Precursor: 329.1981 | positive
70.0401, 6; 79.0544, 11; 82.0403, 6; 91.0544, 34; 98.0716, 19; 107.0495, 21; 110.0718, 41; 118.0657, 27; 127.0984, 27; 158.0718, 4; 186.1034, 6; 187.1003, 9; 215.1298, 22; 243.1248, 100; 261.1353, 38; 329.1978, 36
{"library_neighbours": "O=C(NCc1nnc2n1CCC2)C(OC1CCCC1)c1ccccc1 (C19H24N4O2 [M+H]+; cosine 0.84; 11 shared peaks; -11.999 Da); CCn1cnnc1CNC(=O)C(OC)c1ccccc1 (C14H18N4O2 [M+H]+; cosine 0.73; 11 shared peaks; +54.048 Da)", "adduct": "[M+H]+", "neutral_mass": "328.1899", "candidate_formulas": "C16H29N2O3P (-2.3 ppm), C18H24N4O2 (+2.7 ppm), C12H26F2N4O4 (-4.2 ppm), C11H29FN6S2 (+8.9 ppm), C11H29N4O5P (+10.0 ppm); 29 CHNOPSFCl formulas within 10 ppm", "formula": "C18H24N4O2", "fragments": "261.1353 C13H17N4O2+, 243.1248 C13H15N4O+, 110.0718 C5H8N3+", "rdbe": "9", "smiles": "C1CCC(OC(C(=O)NCc2nncn2CC)c2ccccc2)C1", "instrument": "Bruker timsTOF Pro 2", "collision_energy": "stepped 20/40/60 eV", "ccs": "184.3"}
